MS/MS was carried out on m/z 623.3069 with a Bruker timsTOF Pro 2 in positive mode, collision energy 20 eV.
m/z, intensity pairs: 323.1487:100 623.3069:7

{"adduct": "[2M+Na]+", "neutral_mass": "300.1586", "formula": "C16H20N4O2"}
